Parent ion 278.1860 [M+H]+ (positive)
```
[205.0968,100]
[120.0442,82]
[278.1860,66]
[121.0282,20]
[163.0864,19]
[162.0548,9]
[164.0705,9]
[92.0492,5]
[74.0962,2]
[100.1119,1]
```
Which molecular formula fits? C15H23N3O2
Parent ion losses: C4H11N (diethylamine) to 205.0968
Which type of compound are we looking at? Benzenoids > Benzene and substituted derivatives > Benzoic acids and derivatives
Q: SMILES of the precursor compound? C(CN(CC)CC)NC(=O)c1ccc(NC(C)=O)cc1
What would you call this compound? N-Acetylprocainamide
Which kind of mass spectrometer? Orbitrap ID-X
CE: merged NCE 15/20/30/60
